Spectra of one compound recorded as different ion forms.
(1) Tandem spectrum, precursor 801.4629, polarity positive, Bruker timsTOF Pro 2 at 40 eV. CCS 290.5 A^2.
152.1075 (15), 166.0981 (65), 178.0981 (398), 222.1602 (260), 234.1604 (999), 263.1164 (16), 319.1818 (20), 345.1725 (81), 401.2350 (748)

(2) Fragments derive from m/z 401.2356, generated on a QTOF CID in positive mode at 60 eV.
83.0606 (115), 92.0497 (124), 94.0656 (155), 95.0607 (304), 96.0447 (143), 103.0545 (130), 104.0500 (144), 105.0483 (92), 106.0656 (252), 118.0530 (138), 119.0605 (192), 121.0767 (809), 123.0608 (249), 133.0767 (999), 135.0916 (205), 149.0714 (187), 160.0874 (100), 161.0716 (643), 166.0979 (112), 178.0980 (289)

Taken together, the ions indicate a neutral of 400.2278 from 801.4629 as [2M+H]+; 400.2283 from 401.2356 as [M+H]+.
- Give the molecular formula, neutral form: C22H29FN4O2
- Main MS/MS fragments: from the [2M+H]+ precursor, 401.2350 C22H30FN4O2+, 345.1725 C18H22FN4O2+, 234.1604 C13H20N3O+, 222.1602 C12H20N3O+
- What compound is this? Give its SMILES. c1c(C2C(CNC(=O)C(C)c3ccccc3F)CC(=O)N2C(C)(C)C)cnn1C
